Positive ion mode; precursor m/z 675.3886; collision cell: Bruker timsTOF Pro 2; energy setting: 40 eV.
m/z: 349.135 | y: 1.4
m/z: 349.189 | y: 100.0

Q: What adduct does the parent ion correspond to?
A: [2M+Na]+
Q: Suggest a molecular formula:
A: C20H26N2O2
Q: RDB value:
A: 9
